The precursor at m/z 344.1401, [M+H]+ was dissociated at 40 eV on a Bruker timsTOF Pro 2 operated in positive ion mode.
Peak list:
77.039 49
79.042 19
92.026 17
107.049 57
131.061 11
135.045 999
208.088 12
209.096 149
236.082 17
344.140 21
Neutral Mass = 343.1321
Precursor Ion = C21H18N3O2+
Formula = C21H17N3O2
Groups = amide, methoxy, benzene ring, pyridine, imidazole
Smiles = COc1ccc(C(=O)Nc2c(-c3ccccc3)nc3ccccn23)cc1
